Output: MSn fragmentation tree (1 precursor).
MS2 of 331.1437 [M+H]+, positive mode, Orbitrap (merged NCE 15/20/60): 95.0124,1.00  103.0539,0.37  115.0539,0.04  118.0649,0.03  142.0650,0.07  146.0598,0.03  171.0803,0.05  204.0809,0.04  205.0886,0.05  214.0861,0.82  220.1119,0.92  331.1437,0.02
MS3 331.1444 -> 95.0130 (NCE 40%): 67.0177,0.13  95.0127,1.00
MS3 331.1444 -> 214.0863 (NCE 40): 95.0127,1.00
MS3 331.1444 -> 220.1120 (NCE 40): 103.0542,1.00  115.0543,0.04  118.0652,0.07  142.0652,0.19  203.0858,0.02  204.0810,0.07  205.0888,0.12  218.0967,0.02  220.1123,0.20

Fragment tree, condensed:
C21H19N2O2+ -(C16H16N2)-> C5H3O2+
C21H19N2O2+ -(C8H7N)-> C13H12NO2+
C21H19N2O2+ -(C5H5NO2)-> C16H14N+
{"formula": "C21H18N2O2", "smiles": "O=C(NCC(c1ccccc1)c1c[nH]c2ccccc12)c1ccco1"}
